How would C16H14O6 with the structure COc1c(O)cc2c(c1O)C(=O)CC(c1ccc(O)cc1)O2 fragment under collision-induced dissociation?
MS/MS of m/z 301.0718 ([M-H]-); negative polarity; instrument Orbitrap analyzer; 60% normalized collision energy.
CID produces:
180.0056 / 5, 166.9978 / 16, 165.9899 / 40, 152.0107 / 5, 139.0029 / 24, 137.9951 / 16, 136.9873 / 5, 124.0159 / 13, 123.0081 / 7, 119.0496 / 30, 111.0081 / 3, 110.0003 / 100, 95.0132 / 5, 93.0340 / 3, 82.0054 / 14, 65.0027 / 7
